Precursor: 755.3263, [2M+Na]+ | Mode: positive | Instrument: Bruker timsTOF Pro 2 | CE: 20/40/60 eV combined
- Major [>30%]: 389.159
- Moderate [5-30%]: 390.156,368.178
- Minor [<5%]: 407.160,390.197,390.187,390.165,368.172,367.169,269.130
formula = C20H22N4O3
precursor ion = C40H44N8NaO6+
groups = amide; alcohol; benzene ring; pyridine; pyrrolidine
smiles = CCc1nnc(C2CC(O)CN2C(=O)c2cc3cc(C)ccc3nc2C)o1
